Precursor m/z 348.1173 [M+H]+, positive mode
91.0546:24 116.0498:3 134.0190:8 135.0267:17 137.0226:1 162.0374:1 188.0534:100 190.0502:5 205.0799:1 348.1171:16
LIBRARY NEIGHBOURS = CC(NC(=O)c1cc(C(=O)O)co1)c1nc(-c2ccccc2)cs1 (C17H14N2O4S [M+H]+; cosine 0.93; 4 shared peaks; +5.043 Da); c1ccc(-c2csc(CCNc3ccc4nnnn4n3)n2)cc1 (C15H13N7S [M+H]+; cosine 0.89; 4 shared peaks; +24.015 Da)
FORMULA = C20H17N3OS
FRAGMENTS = 188.0534 C11H10NS+, 91.0546 C7H7+
RDBE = 14
SMILES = CC(NC(=O)Cc1ccc(C#N)cc1)c1nc(-c2ccccc2)cs1
INSTRUMENT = Bruker timsTOF Pro 2
COLLISION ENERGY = stepped 20/40/60 eV
CCS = 185.7
